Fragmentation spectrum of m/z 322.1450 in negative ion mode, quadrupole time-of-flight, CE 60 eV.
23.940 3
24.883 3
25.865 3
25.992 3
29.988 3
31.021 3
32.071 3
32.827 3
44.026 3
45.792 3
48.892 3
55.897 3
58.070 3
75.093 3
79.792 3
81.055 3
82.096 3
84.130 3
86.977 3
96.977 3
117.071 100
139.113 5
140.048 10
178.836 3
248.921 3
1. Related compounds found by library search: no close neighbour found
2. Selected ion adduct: [M-H]-
3. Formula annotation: C20H21NO3
4. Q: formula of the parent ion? C20H20NO3-
5. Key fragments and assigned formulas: 117.071 C9H9-
6. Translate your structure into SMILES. CC(CNC(=O)c1cccc2c1CCC2)(C(=O)O)c1ccccc1
7. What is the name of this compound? 3-[(2,3-dihydro-1H-inden-4-yl)formamido]-2-methyl-2-phenylpropanoic acid
